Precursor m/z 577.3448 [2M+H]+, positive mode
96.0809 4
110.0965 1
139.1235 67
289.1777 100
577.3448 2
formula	C14H20N6O
smiles	Cn1ccn2c(CN3CC4CCCC4(N)C3)nnc2c1=O
name	3-({3a-amino-octahydrocyclopenta[c]pyrrol-2-yl}methyl)-7-methyl-7H,8H-[1,2,4]triazolo[4,3-a]pyrazin-8-one
instrument	Bruker timsTOF Pro 2
collision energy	stepped 20/40/60 eV
ccs	226.9
